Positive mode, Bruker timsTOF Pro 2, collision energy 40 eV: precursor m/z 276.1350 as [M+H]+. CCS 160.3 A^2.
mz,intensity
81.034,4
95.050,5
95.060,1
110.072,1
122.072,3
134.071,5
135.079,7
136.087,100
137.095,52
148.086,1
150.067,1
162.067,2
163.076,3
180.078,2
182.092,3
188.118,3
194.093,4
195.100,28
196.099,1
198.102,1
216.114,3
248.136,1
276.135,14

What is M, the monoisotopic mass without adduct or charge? 275.1270. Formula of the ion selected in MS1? C14H18N3O3+. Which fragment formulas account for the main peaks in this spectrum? 136.087 C7H10N3+; 134.071 C7H8N3+; 95.050 C6H7O+. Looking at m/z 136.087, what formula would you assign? C7H10N3+. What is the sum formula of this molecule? C14H17N3O3. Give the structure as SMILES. COC(=O)C1CCc2nnc(CCc3ccco3)n2C1.
